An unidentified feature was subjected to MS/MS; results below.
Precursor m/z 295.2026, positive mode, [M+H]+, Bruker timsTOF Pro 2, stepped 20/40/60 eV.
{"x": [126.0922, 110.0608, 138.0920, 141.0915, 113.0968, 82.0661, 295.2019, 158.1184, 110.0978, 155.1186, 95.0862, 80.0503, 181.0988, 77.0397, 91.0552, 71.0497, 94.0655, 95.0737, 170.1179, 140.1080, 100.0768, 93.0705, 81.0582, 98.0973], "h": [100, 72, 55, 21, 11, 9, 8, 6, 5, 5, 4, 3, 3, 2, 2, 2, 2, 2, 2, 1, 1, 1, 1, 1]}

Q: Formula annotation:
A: C16H26N2O3
Q: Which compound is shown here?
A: N-[(3,5-diethyl-1,2-oxazol-4-yl)methyl]-2-ethyloxane-3-carboxamide
Q: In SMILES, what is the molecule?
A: C(NC(=O)C1CCCOC1CC)c1c(CC)noc1CC
